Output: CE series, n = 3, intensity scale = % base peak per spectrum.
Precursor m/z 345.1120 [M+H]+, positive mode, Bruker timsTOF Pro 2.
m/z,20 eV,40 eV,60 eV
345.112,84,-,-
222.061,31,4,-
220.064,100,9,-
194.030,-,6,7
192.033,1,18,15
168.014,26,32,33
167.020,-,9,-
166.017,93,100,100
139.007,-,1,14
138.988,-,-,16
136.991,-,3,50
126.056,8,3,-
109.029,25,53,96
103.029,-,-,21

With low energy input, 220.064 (C11H11ClN3+) is the prominent product ion; with high energy input, 166.017 (C7H5ClN3+) is.
Molecular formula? C17H17ClN4O2. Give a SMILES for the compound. Cc1ccc(C(=O)NC2CCN(c3ncc(C#N)cc3Cl)CC2)o1. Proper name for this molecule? N-[1-(3-chloro-5-cyanopyridin-2-yl)piperidin-4-yl]-5-methylfuran-2-carboxamide.
